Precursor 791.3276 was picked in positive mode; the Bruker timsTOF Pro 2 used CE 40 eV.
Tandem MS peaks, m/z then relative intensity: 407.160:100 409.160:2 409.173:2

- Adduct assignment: [2M+Na]+
- Molecular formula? C22H20N6O
- Product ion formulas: 407.160 C22H20N6NaO+
